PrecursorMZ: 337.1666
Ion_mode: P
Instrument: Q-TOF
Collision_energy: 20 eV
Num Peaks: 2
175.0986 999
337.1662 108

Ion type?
[M+H]+
Formula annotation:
C19H20N4O2
Structure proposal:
COc1cccc(CCC(=O)Nc2ccccc2-c2nncn2C)c1
